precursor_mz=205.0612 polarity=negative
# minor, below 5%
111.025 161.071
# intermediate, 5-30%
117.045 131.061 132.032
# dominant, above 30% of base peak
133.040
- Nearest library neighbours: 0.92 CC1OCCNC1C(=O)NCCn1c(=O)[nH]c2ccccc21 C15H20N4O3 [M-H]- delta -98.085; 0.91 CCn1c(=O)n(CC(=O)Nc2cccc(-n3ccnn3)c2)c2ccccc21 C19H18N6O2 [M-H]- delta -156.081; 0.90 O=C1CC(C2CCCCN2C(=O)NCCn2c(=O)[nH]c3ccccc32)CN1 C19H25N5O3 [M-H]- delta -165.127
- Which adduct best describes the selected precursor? [M-H]-
- Candidate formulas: C5H11ClN6O (+0.9 ppm), C8H12F2N2S (-2.2 ppm), C5H10F4N2O2 (+3.1 ppm), C10H10N2O3 (-3.2 ppm)
- MolecularFormula: C10H10N2O3
- Please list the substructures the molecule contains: carboxylic acid; benzene ring; imidazole
- Report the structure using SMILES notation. CCn1c(=O)[nH]c2ccc(C(=O)O)cc21
- MS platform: Orbitrap ID-X
- Which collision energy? 60% (normalized)
